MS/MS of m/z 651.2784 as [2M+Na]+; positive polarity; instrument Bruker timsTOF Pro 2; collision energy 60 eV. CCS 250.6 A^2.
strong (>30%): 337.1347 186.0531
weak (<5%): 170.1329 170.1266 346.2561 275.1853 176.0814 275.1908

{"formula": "C15H20F2N2O3", "smiles": "CCc1nc(O)c(C(=O)N2CCC(O)(C(F)F)CC2)cc1C"}
